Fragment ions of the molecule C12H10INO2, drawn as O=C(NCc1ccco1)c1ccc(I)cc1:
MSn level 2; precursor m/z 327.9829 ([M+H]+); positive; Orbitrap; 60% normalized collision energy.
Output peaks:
| mz | Height | annotation |
| :--- | :--- | :--- |
| 53.038 | 18 | C4H5+ |
| 76.030 | 3 |  |
| 81.032 | 100 |  |
| 94.040 | 6 |  |
| 105.069 | 5 |  |
| 230.929 | 38 |  |
